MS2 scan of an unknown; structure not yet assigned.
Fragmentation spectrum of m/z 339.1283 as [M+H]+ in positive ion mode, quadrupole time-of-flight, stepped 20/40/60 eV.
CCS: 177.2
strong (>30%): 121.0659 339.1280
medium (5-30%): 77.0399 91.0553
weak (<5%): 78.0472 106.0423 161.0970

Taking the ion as [M+H]+, the neutral mass is 339.1283 - 1.0073 = 338.1210 Da.
Taking C18H18N4OS from the 71 candidates at 10 ppm (+2.6 ppm error, RDBE 12).
Observed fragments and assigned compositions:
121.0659 C8H9O+, loss of C10H10N4S
91.0553 C7H7+, loss of C11H12N4OS; benzyl/tropylium
78.0472 C6H6+, loss of C12H13N4OS
77.0399 C6H5+, loss of C12H14N4OS; phenyl
Bond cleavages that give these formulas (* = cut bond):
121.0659 *Cc1cccc(OC)c1
91.0553 *Cc1cccc(*)c1
78.0472 *c1cccc(*)c1
77.0399 *c1cccc(*)c1
Candidate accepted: C=CCn1c(SCc2cccc(OC)c2)nnc1-c1ccccn1, C18H18N4OS.
